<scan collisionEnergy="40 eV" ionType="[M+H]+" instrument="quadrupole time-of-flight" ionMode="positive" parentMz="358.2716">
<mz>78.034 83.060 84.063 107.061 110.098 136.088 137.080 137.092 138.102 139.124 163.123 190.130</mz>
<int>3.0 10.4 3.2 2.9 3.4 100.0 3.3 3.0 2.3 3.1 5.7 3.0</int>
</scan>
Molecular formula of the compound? C19H31N7
Putative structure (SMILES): CN(Cc1cnc(N(C)C)nc1)CC1CCCN(C)C1c1cncn1C
